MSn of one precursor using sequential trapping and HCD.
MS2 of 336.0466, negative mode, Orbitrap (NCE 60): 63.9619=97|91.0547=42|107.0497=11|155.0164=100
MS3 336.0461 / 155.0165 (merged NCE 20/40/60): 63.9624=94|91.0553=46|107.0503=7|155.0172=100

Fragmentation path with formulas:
C16H15ClNO3S-, minus C9H8ClNO gives C7H7O2S-
Precursor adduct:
[M-H]-
What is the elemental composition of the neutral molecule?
C16H16ClNO3S
Predicted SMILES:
c1(Cl)ccc(NC(=O)CCS(=O)(=O)c2ccc(C)cc2)cc1
